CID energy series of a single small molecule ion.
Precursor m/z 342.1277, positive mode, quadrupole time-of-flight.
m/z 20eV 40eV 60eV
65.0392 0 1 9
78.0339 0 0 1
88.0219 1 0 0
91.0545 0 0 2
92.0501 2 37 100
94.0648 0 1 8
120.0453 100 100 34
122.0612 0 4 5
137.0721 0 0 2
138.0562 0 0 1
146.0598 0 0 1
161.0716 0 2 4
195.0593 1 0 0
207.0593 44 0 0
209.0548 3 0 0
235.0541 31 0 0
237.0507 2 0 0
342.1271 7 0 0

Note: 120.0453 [C7H6NO+] is the top peak at low CE, replaced by 92.0501 [C6H6N+] once the energy is high.
Question: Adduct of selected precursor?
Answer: [M+H]+
Question: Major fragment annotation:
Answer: 235.0541 C11H11N2O2S+, 207.0593 C10H11N2OS+, 120.0453 C7H6NO+, 92.0501 C6H6N+
Question: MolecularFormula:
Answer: C18H19N3O2S
Question: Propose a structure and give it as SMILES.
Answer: c1nc(C)ccc1C(=O)N1CSCC1C(=O)Nc1cccc(C)c1
